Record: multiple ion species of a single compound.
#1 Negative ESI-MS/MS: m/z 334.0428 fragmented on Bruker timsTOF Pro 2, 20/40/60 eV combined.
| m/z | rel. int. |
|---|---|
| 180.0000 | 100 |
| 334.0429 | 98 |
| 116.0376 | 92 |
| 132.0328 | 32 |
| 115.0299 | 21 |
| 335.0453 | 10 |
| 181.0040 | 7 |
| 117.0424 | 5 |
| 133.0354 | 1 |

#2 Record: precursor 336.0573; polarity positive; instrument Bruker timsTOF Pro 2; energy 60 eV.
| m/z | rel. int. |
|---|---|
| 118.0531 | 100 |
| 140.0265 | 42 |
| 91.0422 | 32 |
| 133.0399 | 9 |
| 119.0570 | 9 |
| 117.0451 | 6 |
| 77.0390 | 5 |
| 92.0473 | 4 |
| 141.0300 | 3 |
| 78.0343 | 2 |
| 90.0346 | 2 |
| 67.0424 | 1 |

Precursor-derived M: 335.0501 from 334.0428 as [M-H]-, 335.0500 from 336.0573 as [M+H]+.
Formula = C15H14ClN3O2S
Fragments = from the [M-H]- precursor, 116.0376 C7H4N2-; 115.0299 C7H3N2-
Smiles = CCN(c1ccccc1Cl)S(=O)(=O)c1c[nH]c2ncccc12
Name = N-(2-chlorophenyl)-N-ethyl-1H-pyrrolo[2,3-b]pyridine-3-sulfonamide
